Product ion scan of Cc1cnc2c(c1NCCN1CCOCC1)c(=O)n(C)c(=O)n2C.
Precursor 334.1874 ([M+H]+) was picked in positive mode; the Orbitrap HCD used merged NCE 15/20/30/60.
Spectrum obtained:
42.034:60[C2H4N+] 70.065:228[C4H8N+] 84.080:85[C5H10N+] 86.096:28[C5H12N+] 114.091:999[C6H12NO+] 229.108:28[C12H13N4O+] 334.187:655[C16H24N5O3+]
